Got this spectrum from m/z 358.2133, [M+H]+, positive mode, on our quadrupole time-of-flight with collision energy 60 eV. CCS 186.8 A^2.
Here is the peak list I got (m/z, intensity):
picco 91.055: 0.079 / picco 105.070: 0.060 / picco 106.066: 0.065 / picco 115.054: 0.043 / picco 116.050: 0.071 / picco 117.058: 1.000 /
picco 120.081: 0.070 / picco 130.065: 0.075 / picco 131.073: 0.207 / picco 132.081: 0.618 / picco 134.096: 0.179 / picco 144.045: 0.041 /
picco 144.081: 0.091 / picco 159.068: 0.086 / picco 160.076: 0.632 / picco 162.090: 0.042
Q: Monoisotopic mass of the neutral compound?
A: 357.2052
Q: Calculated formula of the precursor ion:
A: C20H28N3O3+
Q: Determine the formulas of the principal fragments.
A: 160.076 C10H10NO+; 159.068 C10H9NO+; 144.081 C10H10N+; 134.096 C9H12N+; 132.081 C9H10N+; 131.073 C9H9N+; 117.058 C8H7N+; 91.055 C7H7+
Q: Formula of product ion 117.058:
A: C8H7N+
Q: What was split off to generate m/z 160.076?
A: C10H18N2O2
Q: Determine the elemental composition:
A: C20H27N3O3
Q: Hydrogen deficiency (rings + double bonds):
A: 9
Q: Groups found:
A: amide; pyridine; piperidine
Q: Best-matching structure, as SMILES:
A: Cc1ccc(C(=O)N2CCC(C3CCC(C(N)=O)O3)CC2)c(C2CC2)n1
